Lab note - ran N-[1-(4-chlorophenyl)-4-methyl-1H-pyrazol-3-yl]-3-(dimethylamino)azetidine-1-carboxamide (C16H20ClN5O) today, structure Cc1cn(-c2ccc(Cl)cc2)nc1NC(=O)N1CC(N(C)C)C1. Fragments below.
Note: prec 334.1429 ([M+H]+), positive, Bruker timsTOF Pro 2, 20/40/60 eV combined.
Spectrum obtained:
(72.0823 5) C4H10N+
(101.1083 30) C5H13N2+
(111.0004 4) C6H4Cl+
(130.0663 6)
(155.0614 9)
(164.0270 8)
(191.0374 5) C10H8ClN2+
(234.0437 100) C11H9ClN3O+
